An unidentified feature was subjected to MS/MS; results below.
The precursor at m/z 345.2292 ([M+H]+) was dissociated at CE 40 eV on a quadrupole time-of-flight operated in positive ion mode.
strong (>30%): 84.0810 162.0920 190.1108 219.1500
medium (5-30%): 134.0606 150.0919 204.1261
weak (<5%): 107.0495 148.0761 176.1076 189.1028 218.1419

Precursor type [M+H]+; M(neutral) = 345.2292 - 1.0073 = 344.2219 Da.
formula_candidates=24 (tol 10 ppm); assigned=C19H28N4O2; error=+2.0 ppm; rdbe=8
Proposed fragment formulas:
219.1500 C13H19N2O+, loss of C6H10N2O
204.1261 C12H16N2O+, loss of C7H13N2O
190.1108 C11H14N2O+, loss of C8H15N2O
176.1076 C11H14NO+, loss of C8H15N3O
162.0920 C10H12NO+, loss of C9H17N3O
150.0919 C9H12NO+, loss of C10H17N3O
134.0606 C8H8NO+, loss of C11H21N3O
84.0810 C5H10N+, loss of C14H19N3O2
Formula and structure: C19H28N4O2; COc1cccc(N2CCN(C(C)c3nnc(CC(C)C)o3)CC2)c1
